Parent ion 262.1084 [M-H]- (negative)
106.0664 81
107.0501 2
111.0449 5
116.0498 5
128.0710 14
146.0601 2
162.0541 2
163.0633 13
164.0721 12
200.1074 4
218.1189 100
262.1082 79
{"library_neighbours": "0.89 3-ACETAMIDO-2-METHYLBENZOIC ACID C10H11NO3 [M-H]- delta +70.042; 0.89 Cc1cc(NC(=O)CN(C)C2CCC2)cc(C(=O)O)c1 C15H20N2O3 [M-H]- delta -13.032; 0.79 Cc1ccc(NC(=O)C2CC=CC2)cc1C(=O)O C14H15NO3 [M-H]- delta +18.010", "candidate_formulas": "C14H17NO4 (-0.3 ppm), C12H19F2NOS (+0.5 ppm), C12H22FNS2 (-8.0 ppm), C12H16F3NO2 (+9.0 ppm); 16 CHNOPSFCl formulas within 10 ppm", "formula": "C14H17NO4", "fragments": "218.1189 C13H16NO2-, 200.1074 C13H14NO-, 164.0721 C9H10NO2-, 163.0633 C9H9NO2-, 128.0710 C6H10NO2-, 116.0498 C8H6N-, 111.0449 C6H7O2-, 106.0664 C7H8N-", "neutral_losses": "CO2 (carbon dioxide) to 218.1189", "name": "3-[2-(cyclopropylmethoxy)acetamido]-4-methylbenzoic acid", "smiles": "Cc1ccc(C(=O)O)cc1NC(=O)COCC1CC1", "instrument": "Bruker timsTOF Pro 2", "collision_energy": "stepped 20/40/60 eV", "ccs": "167.8"}
